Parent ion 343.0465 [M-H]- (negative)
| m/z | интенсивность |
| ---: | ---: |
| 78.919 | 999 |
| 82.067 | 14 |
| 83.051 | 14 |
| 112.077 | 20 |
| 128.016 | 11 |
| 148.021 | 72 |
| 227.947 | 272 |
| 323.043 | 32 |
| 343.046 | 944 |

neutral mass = 344.0536
formula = C14H18BrFN2O2
fragments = 323.043 C14H16BrN2O2-; 227.947 C8H4BrFNO-; 148.021 C8H3FNO-; 78.919 Br-
neutral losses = FH (hydrogen fluoride) to 323.043
diagnostic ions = 78.919 = bromide
groups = alcohol, urea, benzene ring, piperidine, aryl fluoride, aryl bromide
smiles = O=C(NCc1cc(F)ccc1Br)N1CCCC(CO)C1
instrument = Bruker timsTOF Pro 2
collision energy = 20/40/60 eV combined
ccs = 170.5
